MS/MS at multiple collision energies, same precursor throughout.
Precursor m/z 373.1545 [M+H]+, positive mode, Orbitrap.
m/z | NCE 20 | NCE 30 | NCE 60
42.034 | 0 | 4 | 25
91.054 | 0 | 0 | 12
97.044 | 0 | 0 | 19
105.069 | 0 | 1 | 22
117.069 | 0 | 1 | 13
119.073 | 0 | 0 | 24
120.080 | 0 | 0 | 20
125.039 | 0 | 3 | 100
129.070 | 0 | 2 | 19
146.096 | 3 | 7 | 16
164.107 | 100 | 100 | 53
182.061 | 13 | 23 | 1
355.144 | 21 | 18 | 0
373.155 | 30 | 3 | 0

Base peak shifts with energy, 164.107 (C10H14NO+) first, then 125.039 (C7H6FO+) at the top of the ramp.
1. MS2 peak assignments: 355.144 C20H20FN2O3+; 182.061 C9H9FNO2+; 164.107 C10H14NO+; 146.096 C10H12N+; 129.070 C10H9+; 125.039 C7H6FO+; 120.080 C8H10N+; 119.073 C8H9N+
2. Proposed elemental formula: C20H21FN2O4
3. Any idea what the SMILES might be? C1C(c2ccccc2)OCCN1C(=O)CNC(=O)COc1ccc(F)cc1
